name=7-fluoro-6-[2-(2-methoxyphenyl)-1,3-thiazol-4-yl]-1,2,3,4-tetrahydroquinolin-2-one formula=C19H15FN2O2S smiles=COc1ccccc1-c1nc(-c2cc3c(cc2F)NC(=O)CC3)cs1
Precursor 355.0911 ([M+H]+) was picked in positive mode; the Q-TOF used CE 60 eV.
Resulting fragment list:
- HIGH: 148.056 [C9H7FN+]	161.064	166.022	192.028 [C10H7FNS+]	193.036 [C10H8FNS+]	221.031
- MID: 133.045 [C9H6F+]	134.053 [C9H7F+]	150.072	160.056	164.052 [C9H7FNO+]	165.017	178.012 [C9H5FNS+]	178.067	179.020 [C9H6FNS+]	189.059	285.063	311.065 [C17H12FN2OS+]	312.072 [C17H13FN2OS+]	340.067 [C18H13FN2O2S+]
Ion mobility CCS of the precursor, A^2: 180.3
